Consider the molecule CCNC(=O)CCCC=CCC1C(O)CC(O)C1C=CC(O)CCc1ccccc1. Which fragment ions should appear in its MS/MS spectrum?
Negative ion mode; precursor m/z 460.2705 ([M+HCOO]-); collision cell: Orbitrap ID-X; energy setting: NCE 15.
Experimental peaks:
ABUNDANT [30-100%] at m/z 44.9977.
LESS ABUNDANT [5-30%] at m/z 460.2689, 414.2637 [C25H36NO4-], 370.2374 [C23H32NO3-], 352.2272 [C23H30NO2-].
